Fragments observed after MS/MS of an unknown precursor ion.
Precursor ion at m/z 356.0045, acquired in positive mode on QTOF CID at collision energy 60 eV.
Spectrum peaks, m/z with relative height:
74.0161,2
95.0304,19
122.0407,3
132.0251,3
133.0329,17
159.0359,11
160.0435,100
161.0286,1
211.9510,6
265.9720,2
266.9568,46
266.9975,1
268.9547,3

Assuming [M+H]+, subtracting the adduct gives 356.0045 - 1.0073 = 354.9972 Da for the neutral.
The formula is C13H11BrFN3O3 (+1.2 ppm, RDBE 9).
My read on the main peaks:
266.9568 C10H5BrFN2O+, loss of C3H7NO2
160.0435 C9H5FN2+, loss of C4H7BrNO3
159.0359 C9H4FN2+, loss of C4H8BrNO3
95.0304 C6H4F+, loss of C7H8BrN3O3
Give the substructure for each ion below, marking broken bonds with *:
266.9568 *C(=O)c1nn(-c2ccc(F)cc2)cc1Br
160.0435 *c1cn(-c2ccc(F)cc2)nc1*
159.0359 *c1cn(-c2ccc(F)cc2)nc1*
95.0304 *c1ccc(F)cc1
ID: O=C(O)CCNC(=O)c1nn(-c2ccc(F)cc2)cc1Br  FORMULA: C13H11BrFN3O3
